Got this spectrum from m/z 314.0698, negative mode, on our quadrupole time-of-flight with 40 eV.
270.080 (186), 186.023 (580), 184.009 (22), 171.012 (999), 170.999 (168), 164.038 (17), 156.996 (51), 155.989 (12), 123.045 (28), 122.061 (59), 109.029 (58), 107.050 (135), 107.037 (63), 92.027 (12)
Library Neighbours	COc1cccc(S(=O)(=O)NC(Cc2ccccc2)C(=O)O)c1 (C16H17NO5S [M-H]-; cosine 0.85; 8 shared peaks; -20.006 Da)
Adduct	[M-H]-
Formula	C13H17NO6S
Fragments	270.080 C12H16NO4S-, 186.023 C7H8NO3S-, 171.012 C7H7O3S-, 107.050 C7H7O-, 107.037 C6H5NO-
Smiles	COc1cccc(S(=O)(=O)N2CCC(OC)(C(=O)O)C2)c1
Name	3-methoxy-1-(3-methoxybenzenesulfonyl)pyrrolidine-3-carboxylic acid
